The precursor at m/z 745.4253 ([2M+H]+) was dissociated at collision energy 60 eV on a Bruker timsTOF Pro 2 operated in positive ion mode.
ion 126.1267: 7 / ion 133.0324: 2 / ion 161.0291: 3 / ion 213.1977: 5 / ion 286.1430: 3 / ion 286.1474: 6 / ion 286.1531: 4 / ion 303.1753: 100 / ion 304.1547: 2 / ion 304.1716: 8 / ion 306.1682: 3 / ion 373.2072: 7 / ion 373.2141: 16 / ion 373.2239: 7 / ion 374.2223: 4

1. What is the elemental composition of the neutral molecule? C18H32N2O4S
2. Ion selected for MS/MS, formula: C36H65N4O8S2+
3. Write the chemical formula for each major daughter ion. 373.2141 C18H33N2O4S+, 286.1474 C14H24NO3S+, 213.1977 C12H25N2O+, 126.1267 C8H16N+
4. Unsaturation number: 4
5. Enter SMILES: CCCC(=O)NCC1CCC(CNC(=O)C2CCS(=O)(=O)CC2)CC1
6. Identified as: 1,1-dioxo-N-{[(1r,4r)-4-(butanamidomethyl)cyclohexyl]methyl}-1lambda6-thiane-4-carboxamide
